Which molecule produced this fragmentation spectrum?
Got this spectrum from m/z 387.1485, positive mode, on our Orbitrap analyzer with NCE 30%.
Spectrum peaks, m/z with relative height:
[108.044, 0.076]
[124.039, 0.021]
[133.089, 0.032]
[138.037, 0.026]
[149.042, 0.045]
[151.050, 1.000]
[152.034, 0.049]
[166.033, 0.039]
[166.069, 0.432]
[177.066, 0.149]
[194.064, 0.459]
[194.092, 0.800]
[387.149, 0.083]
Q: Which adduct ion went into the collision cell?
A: [M+H]+
Q: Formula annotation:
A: C19H22N4O3S
Q: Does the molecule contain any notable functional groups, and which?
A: amide; pyrrolidine; thiazole
Q: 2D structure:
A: Cc1nc(C2CCC2)sc1CC(=O)N1CC2CC1C2c1ocnc1C(N)=O
